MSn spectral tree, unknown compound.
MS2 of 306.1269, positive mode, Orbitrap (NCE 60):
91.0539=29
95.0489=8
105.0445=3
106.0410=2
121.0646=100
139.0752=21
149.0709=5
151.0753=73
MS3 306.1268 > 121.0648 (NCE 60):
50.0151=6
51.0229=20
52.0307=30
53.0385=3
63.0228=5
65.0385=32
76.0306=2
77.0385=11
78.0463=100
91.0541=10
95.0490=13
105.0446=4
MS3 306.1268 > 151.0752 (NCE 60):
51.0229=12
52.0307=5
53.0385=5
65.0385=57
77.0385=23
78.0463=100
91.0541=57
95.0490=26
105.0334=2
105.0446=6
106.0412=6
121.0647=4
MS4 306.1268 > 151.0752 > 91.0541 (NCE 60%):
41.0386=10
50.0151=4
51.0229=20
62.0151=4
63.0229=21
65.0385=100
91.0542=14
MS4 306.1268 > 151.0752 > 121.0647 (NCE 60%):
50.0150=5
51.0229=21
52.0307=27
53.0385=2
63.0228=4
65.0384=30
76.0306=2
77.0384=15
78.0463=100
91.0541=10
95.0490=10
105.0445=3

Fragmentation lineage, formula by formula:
C15H20N3O2S+ -(C7H11N3OS)-> C8H9O+
C15H20N3O2S+ -(C6H9N3S)-> C9H11O2+ -(C2H4O2)-> C7H7+
C15H20N3O2S+ -(C6H9N3S)-> C9H11O2+ -(CH2O)-> C8H9O+
1. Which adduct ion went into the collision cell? [M+H]+
2. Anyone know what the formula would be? C15H19N3O2S
3. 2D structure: c1cc(CNc2nc(SC)ncc2C)c(OC)cc1OC
